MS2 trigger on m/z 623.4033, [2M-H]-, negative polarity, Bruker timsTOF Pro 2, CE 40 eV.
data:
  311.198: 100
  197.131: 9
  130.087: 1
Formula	C16H28N2O4
Fragments	311.198 C16H27N2O4-, 197.131 C10H17N2O2-
Smiles	CCC(C)(CC(=O)O)NC(=O)C1CCN(C(=O)C(C)C)CC1
